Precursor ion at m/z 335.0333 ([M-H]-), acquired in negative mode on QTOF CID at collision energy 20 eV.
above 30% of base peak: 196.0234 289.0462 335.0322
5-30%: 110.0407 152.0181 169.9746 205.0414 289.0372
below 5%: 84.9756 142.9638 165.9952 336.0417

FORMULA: C15H13FN2O2S2
RDBE: 10
GROUPS: amide; thioether; benzene ring; thiophene; aryl fluoride
SMILES: O=C(Nc1cccc(F)c1)C1CSCN1C(=O)c1cccs1
